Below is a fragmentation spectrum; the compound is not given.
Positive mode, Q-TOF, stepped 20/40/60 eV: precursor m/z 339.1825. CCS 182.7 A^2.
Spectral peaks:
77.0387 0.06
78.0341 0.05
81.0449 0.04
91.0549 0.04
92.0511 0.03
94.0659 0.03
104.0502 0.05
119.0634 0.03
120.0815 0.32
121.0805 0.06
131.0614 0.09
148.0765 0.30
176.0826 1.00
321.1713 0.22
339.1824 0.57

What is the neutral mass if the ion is [M+H]+? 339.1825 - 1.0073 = 338.1752 Da.
Considering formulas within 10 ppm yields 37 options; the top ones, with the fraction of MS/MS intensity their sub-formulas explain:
C16H23FN4O3 -0.6 ppm, 97%
C17H27N2O3P -2.1 ppm, 97%
C19H22N4O2 +2.8 ppm, 96%
C12H19FN10O +7.4 ppm, 97%
Equal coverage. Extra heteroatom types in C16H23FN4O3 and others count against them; C19H22N4O2 stands (+2.8 ppm, RDBE 11).
With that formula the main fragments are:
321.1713 C19H21N4O+, loss of water (H2O)
176.0826 C9H10N3O+, loss of C10H13NO
148.0765 C9H10NO+, loss of C10H13N3O
131.0614 C8H7N2+, loss of C11H16N2O2
120.0815 C8H10N+, loss of C11H13N3O2
104.0502 C7H6N+, loss of C12H17N3O2
77.0387 C6H5+, loss of C13H18N4O2; phenyl
The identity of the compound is CC1CCN(C(=O)c2ccc(N3CCCC3)nn2)c2c(O)cccc21, formula C19H22N4O2.
